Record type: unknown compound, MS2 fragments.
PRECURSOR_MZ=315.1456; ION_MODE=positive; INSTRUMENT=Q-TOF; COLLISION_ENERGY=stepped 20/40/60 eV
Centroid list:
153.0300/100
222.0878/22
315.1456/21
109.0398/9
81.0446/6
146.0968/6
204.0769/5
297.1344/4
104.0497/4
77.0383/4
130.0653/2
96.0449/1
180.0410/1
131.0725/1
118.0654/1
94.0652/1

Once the [M+H]+ adduct is accounted for, M = 315.1456 - 1.0073 = 314.1383 Da.
Against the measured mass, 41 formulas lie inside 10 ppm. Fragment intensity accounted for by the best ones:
C8H20ClFN8O2 +0.5 ppm, 84%
C16H18N4O3 +1.4 ppm, 99%
C14H20F2N4S +2.1 ppm, 88%
C13H19FN4O4 -2.3 ppm, 95%
C13H22N4O3S -9.4 ppm, 94%
Most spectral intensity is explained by C16H18N4O3; it sits at +1.4 ppm with RDBE 10.
Working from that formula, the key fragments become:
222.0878 C10H12N3O3+, loss of C6H7N
153.0300 C6H5N2O3+, loss of C10H14N2
146.0968 C10H12N+, loss of C6H7N3O3
109.0398 C5H5N2O+, loss of C11H14N2O2
81.0446 C4H5N2+, loss of C12H14N2O3
Result: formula C16H18N4O3, SMILES Cn1nc(C(=O)O)cc1C(=O)NC1CC(Nc2ccccc2)C1
